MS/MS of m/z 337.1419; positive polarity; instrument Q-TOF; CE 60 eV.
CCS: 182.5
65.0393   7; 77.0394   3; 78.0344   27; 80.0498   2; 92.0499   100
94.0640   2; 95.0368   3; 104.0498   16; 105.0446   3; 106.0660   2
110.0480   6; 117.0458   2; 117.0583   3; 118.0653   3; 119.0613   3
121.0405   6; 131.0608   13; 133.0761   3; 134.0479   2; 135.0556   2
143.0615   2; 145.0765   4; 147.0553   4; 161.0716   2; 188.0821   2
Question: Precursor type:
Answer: [M+H]+
Question: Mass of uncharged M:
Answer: 336.1335
Question: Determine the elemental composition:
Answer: C17H16N6O2
Question: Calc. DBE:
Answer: 13
Question: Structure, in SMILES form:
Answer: CC1CN(C(=O)c2cn(Cc3ccccn3)nn2)c2cccnc2O1
Question: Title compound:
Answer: 2-[(4-{3-methyl-1H,2H,3H-pyrido[2,3-b][1,4]oxazine-1-carbonyl}-1H-1,2,3-triazol-1-yl)methyl]pyridine
